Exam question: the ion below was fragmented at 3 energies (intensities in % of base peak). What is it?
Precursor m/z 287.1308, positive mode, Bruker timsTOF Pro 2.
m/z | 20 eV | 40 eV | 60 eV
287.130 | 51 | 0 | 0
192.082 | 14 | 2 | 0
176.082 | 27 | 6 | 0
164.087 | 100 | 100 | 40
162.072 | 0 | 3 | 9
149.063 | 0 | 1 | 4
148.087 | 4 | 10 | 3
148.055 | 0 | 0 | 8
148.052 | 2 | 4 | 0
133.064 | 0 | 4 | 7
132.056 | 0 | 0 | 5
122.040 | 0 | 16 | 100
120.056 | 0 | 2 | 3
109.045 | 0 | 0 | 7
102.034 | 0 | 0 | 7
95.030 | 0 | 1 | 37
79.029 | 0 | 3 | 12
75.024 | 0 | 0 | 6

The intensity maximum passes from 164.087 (C10H11FN+) at low energy to 122.040 (C7H5FN+) at high energy.
In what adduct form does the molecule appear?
[M+H]+
Q: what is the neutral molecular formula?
C15H15FN4O
Inferred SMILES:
n1ccncc1NC1CCCN(c2ccccc2F)C1=O
